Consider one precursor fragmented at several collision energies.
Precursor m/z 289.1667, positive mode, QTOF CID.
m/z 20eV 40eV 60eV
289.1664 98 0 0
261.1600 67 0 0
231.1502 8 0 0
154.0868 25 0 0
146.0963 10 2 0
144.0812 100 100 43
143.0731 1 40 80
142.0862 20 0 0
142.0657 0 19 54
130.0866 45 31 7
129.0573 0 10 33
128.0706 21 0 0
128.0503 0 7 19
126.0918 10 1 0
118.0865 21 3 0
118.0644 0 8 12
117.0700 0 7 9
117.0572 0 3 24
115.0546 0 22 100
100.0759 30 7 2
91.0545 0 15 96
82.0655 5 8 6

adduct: [M+H]+
formula: C15H20N4O2
smiles: C(c1cn(-c2ccccc2C)nn1)N1CC(O)CC1CO
